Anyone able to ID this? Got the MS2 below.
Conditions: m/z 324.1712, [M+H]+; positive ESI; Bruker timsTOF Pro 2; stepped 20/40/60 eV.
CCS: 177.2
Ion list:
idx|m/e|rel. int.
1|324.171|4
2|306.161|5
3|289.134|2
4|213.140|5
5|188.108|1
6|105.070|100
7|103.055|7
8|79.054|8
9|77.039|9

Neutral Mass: 323.1634
Precursor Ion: C19H22N3O2+
Formula: C19H21N3O2
Groups: amide; lactam; aniline nitrogen; benzene ring
Smiles: Cc1ccccc1CNc1ccccc1NC(=O)C1CCC(=O)N1
